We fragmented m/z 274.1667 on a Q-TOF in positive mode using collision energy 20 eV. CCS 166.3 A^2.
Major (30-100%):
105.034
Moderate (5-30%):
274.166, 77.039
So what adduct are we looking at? [M+H]+
Formulas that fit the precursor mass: C14H19N5O (+1.7 ppm), C12H24N3O2P (-4.4 ppm), C9H19F4N5 (+6.5 ppm); 9 CHNOPSFCl formulas within 10 ppm
Candidate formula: C14H19N5O
Key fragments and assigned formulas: 105.034 C7H5O+; 77.039 C6H5+
What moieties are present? amide, benzene ring
Proper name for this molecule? N-[(2-butyl-2H-1,2,3,4-tetrazol-5-yl)methyl]-N-methylbenzamide
Putative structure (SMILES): CCCCn1nnc(CN(C)C(=O)c2ccccc2)n1
